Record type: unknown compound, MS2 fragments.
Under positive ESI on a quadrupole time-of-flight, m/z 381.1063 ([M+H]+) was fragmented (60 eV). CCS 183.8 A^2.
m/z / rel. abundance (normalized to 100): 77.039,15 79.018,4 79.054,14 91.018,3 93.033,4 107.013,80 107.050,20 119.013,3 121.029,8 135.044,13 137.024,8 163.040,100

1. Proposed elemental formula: C18H15F3N2O4
2. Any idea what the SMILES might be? CC(=O)Nc1ccc(C(F)(F)F)cc1NC(=O)c1cccc2c1OCCO2
